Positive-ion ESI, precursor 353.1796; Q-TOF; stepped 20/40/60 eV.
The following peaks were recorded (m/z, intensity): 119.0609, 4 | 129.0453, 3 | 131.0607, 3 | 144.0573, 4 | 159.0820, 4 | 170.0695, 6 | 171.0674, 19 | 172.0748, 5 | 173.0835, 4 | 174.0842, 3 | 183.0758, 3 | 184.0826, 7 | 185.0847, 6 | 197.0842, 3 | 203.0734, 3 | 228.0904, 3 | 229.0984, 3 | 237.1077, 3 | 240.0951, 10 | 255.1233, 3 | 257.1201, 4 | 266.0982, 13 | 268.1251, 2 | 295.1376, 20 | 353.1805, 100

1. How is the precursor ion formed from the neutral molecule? [M+H]+
2. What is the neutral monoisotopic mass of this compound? 352.1711
3. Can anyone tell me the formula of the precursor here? C17H23F2N4O2+
4. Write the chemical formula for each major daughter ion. 295.1376 C14H17F2N4O+, 257.1201 C14H14FN4+, 240.0951 C11H12F2N3O+
5. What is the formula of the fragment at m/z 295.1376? C14H17F2N4O+
6. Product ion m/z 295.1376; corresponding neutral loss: C3H6O
7. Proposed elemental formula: C17H22F2N4O2
8. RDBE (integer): 8
9. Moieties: alcohol; benzene ring; morpholine
10. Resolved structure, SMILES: C1(C)CN(c2nc3ccccc3nc2NCC(F)(F)CO)CC(C)O1
11. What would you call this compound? 3-{[3-(2,6-dimethylmorpholin-4-yl)quinoxalin-2-yl]amino}-2,2-difluoropropan-1-ol
